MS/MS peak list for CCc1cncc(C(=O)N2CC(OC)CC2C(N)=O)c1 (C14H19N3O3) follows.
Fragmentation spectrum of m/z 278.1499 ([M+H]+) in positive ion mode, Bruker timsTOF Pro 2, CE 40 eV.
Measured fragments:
77.039 9 = C6H5+
78.035 4 = C5H4N+
79.055 9
106.066 100 = C7H8N+
134.061 80 = C8H8NO+
Ion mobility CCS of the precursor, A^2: 165.8
